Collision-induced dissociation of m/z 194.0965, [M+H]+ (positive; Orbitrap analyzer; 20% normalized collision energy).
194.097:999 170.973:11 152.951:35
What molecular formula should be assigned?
C14H11N
